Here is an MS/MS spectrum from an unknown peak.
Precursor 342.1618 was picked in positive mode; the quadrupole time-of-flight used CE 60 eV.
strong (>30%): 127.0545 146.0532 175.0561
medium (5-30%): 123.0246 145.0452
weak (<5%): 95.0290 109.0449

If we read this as [M+H]+, the neutral should be 342.1618 - 1.0073 = 341.1545 Da.
Of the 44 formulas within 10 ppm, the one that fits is C19H20FN3O2 (+1.7 ppm, RDBE 11).
My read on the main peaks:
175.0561 C11H8FO+, loss of C8H13N3O
146.0532 C10H7F+, loss of C9H14N3O2
145.0452 C10H6F+, loss of C9H15N3O2
127.0545 C10H7+, loss of C9H14FN3O2
Best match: 3-[5-(2-fluorophenyl)furan-2-yl]-N-[3-(1H-imidazol-1-yl)propyl]propanamide (C19H20FN3O2), SMILES c1(CCC(=O)NCCCn2ccnc2)ccc(-c2ccccc2F)o1
